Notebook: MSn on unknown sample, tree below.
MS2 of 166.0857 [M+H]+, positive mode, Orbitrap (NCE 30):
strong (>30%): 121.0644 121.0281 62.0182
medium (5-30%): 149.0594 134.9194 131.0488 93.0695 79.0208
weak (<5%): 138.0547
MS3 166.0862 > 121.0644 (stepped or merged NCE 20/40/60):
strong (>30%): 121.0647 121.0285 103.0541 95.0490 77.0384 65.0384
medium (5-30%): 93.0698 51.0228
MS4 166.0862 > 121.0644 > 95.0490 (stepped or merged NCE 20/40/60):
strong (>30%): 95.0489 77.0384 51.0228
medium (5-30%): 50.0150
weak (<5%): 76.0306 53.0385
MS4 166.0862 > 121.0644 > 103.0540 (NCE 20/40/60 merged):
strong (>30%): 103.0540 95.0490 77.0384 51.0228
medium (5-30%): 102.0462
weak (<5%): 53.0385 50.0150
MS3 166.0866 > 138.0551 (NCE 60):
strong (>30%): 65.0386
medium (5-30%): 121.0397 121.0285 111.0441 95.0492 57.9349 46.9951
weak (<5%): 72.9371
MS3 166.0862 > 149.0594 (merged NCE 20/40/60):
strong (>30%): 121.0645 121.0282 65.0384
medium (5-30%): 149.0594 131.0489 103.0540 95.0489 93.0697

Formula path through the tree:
C9H12NO2+ -(CH3NO)-> C8H9O+ -(C2H2)-> C6H7O+
C9H12NO2+ -(CH3NO)-> C8H9O+ -(H2O)-> C8H7+
C9H12NO2+ -(C2H4)-> C7H8NO2+
C9H12NO2+ -(H3N)-> C9H9O2+
Question: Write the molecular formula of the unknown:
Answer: C9H11NO2
Question: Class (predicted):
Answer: Benzoic acids and derivatives
Question: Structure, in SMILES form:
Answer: c1cccc(OCC)c1C(N)=O
Question: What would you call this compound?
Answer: 2-ETHOXYBENZAMIDE
